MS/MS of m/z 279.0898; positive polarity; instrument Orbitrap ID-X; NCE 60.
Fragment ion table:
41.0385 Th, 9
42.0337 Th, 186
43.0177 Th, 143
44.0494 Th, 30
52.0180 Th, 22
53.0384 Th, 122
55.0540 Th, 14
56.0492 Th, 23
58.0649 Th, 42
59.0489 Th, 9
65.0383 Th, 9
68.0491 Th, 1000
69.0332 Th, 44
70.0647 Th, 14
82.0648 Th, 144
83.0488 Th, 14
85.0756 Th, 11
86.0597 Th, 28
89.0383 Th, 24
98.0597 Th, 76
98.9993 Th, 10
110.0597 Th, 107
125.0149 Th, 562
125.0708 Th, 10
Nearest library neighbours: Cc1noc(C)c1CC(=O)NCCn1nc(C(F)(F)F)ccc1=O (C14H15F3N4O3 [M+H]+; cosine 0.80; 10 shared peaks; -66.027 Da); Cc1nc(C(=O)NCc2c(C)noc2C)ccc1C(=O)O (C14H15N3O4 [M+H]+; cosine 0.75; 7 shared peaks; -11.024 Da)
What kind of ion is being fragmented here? [M+H]+
Possible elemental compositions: C7H14F4N4OS (+0.3 ppm), C14H15ClN2O2 (+1.1 ppm), C13H15N2O3P (+1.8 ppm), C11H19Cl2F3 (+3.4 ppm), C12H14N4O2S (-4.4 ppm); 18 CHNOPSFCl formulas within 5 ppm
Give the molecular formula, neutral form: C14H15ClN2O2
Major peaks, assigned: 125.0149 C7H6Cl+; 68.0491 C4H6N+; 42.0337 C2H4N+
Any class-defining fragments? 125.0149 = chlorobenzyl
Translate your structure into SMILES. Cc1noc(C)c1CNC(=O)Cc1cccc(Cl)c1
